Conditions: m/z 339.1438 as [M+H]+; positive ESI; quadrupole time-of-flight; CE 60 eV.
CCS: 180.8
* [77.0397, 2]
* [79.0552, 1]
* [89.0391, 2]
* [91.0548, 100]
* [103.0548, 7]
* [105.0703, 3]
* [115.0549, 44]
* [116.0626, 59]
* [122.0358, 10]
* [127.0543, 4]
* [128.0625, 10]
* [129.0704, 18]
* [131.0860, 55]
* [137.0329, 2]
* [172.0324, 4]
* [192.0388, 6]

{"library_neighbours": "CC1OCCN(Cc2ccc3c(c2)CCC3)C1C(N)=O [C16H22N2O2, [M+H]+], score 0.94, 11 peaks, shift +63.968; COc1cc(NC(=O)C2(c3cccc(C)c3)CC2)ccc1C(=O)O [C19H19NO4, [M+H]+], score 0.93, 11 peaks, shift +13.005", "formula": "C16H17F3N4O", "fragments": "131.0860 C10H11+; 129.0704 C10H9+; 122.0358 C5H4N3O+; 103.0548 C8H7+; 91.0548 C7H7+", "diagnostic_ions": "91.0548 = benzyl/tropylium", "smiles": "O=C(NCc1ccc(C2CC2)cc1)Nc1cnn(CC(F)(F)F)c1"}
